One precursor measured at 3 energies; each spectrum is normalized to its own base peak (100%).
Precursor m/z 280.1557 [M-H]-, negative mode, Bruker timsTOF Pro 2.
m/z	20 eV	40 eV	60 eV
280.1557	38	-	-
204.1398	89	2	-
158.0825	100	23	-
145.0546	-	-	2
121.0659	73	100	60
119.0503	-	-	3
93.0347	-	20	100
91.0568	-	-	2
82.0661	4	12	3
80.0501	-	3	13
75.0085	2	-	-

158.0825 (C7H12NO3-) is most intense at low collision energy but is overtaken by 93.0347 (C6H5O-) at high collision energy.
Question: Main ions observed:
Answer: 204.1398 C13H18NO-, 158.0825 C7H12NO3-, 121.0659 C8H9O-, 93.0347 C6H5O-, 82.0661 C5H8N-, 80.0501 C5H6N-
Question: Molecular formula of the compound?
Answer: C15H23NO4
Question: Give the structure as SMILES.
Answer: C(=O)(C=C1CCCCC1)N1CCCC1(COC)C(=O)O
